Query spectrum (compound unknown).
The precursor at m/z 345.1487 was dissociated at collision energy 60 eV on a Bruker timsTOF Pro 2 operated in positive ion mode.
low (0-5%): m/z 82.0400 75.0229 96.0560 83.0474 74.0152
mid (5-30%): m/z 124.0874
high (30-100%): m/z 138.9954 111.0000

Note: [M+H]+ assumed; M = 345.1487 - 1.0073 = 344.1414 Da.
Mass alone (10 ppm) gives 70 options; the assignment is C18H21ClN4O, error +3.0 ppm, RDBE 10.
Main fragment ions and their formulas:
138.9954 C7H4ClO+, loss of C11H18N4
124.0874 C6H10N3+, loss of C12H12ClNO
111.0000 C6H4Cl+, loss of C12H18N4O
82.0400 C3H4N3+, loss of C15H18ClNO
Thus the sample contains 1-(2-chlorobenzoyl)-2-{5H,6H,7H,8H-[1,2,4]triazolo[4,3-a]pyridin-3-yl}piperidine (C18H21ClN4O), drawn as C1CCCN(C(=O)c2ccccc2Cl)C1c1nnc2n1CCCC2.
